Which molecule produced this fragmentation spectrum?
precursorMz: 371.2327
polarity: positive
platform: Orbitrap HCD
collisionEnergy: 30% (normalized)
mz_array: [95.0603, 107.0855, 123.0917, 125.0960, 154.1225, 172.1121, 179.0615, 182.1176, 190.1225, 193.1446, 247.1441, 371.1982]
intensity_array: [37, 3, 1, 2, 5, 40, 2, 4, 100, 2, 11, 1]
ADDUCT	[M+H]+
NEUTRAL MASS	370.2256
PRECURSOR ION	C22H31N2O3+
FRAGMENTS	247.1441 C14H19N2O2+, 190.1225 C12H16NO+, 172.1121 C12H14N+, 154.1225 C9H16NO+, 95.0603 C5H7N2+
FORMULA	C22H30N2O3
RDBE	9
GROUPS	amide; benzene ring; piperidine
SMILES	N(CC(=O)N1CCCC2(C1)OCc1ccccc12)C(=O)CCC1CCCC1
